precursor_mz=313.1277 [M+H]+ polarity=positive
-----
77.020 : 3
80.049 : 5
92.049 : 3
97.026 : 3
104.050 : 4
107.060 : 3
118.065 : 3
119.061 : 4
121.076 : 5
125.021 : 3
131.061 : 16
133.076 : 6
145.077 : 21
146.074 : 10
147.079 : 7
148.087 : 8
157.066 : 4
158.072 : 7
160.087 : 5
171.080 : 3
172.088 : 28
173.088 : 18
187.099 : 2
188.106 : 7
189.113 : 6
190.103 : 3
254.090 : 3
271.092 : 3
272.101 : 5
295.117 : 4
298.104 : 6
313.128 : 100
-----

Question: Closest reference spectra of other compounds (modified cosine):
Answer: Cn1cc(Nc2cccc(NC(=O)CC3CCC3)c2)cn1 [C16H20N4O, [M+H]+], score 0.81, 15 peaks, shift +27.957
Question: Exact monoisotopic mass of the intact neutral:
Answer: 312.1198
Question: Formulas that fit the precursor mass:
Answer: C13H22F2O4S (-0.8 ppm), C14H15F3N4O (+2.0 ppm), C11H22ClFN4OS (+5.6 ppm); 43 CHNOPSFCl formulas within 10 ppm
Question: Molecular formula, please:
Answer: C14H15F3N4O
Question: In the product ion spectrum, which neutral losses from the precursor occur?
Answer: CH3 (a methyl radical) to 298.104
Question: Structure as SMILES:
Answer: Cn1cc(Nc2cccc(NC(=O)CCC(F)(F)F)c2)cn1
Question: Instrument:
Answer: Bruker timsTOF Pro 2
Question: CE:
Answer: stepped 20/40/60 eV
Question: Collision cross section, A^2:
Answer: 173.3
